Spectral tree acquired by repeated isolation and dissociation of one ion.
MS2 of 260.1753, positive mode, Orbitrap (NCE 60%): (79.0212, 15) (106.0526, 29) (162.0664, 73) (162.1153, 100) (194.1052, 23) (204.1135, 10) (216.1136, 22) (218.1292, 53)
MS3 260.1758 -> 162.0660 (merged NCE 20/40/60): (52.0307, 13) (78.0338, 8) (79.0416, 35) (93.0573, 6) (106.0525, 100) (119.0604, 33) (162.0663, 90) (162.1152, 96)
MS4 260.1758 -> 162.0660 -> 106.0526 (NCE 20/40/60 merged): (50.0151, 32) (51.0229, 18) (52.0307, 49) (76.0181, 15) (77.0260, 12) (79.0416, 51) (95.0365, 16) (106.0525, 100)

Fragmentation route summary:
C15H22N3O+ -(C7H14)-> C8H8N3O+ -(C2H2NO)-> C6H6N2+
Which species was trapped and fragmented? [M+H]+. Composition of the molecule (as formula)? C15H21N3O. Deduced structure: CC1CN(C(=O)c2ccnc(N3CCC(C)C3)c2)C1.
